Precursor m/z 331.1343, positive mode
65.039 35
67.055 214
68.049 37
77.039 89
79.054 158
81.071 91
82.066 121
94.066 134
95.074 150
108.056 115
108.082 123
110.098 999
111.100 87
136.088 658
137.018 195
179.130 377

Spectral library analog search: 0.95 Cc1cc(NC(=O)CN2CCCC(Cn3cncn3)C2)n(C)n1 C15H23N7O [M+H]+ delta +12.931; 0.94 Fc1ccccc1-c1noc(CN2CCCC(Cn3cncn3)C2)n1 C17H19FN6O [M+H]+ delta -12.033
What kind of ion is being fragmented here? [M+H]+
Molecular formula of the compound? C15H18N6OS
Q: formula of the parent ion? C15H19N6OS+
Fragment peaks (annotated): 179.130 C9H15N4+, 137.018 C6H5N2S+, 136.088 C7H10N3+, 110.098 C7H12N+, 95.074 C6H9N+, 94.066 C6H8N+, 79.054 C6H7+, 67.055 C5H7+
Top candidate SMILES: c1ncn(CC2CCCN(Cc3nc(-c4ccsc4)no3)C2)n1
MS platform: Bruker timsTOF Pro 2
CE: 60 eV
Collision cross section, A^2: 177.0
